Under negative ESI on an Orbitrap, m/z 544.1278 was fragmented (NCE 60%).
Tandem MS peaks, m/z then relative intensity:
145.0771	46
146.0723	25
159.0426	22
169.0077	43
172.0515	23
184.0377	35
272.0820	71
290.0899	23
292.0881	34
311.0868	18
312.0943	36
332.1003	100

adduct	[M-H]-
neutral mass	545.1345
formula	C25H22F3N5O4S
fragments	169.0077 C6H5N2O2S-
smiles	Cc1c(-c2ccnn2C)cc(C(=O)NCc2ccc(S(C)(=O)=O)cn2)c(=O)n1-c1cccc(C(F)(F)F)c1
